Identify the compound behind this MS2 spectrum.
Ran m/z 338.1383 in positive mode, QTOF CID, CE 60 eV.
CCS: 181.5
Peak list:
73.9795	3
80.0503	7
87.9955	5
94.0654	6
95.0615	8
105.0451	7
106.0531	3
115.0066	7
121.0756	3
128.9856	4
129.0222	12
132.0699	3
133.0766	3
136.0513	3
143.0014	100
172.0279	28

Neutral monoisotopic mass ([M+H]+): 338.1383 - 1.0073 = 337.1310 Da
56 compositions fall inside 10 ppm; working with C15H20ClN5O2 (+1.4 ppm; RDBE 8).
Fragment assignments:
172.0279 C6H7ClN3O+, loss of C9H14N2O
143.0014 C5H4ClN2O+, loss of C10H17N3O
115.0066 C4H4ClN2+, loss of C11H17N3O2
105.0451 C6H5N2+, loss of C9H16ClN3O2
95.0615 C5H7N2+, loss of C10H14ClN3O2
Compound: COCC1CN(c2nc(OC)ncc2Cl)CC1c1cnn(C)c1; Formula: C15H20ClN5O2
